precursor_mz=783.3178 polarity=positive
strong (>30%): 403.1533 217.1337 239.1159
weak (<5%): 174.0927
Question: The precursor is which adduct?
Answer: [2M+Na]+
Question: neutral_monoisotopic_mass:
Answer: 380.1649
Question: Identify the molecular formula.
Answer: C21H21FN4O2
Question: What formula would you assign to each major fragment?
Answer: 239.1159 C13H16N2NaO+; 217.1337 C13H17N2O+
Question: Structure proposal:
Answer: O=C(Nc1ccccc1)C1CCCN(Cc2nc(-c3ccc(F)cc3)no2)C1
Question: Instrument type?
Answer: Bruker timsTOF Pro 2
Question: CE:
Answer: 60 eV
Question: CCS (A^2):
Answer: 259.3
